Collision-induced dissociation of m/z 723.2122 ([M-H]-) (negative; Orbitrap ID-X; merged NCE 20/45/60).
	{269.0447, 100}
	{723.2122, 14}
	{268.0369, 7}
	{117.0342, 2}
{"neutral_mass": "724.2215", "formula": "C33H40O18", "fragments": "269.0447 C15H9O5-; 268.0369 C15H8O5-", "np_class": "Shikimates and Phenylpropanoids; Flavonoids; Flavones", "name": "Ligustroflavone", "smiles": "CC1OC(OCC2OC(Oc3cc(O)c4c(=O)cc(-c5ccc(O)cc5)oc4c3)C(OC3OC(C)C(O)C(O)C3O)C(O)C2O)C(O)C(O)C1O"}
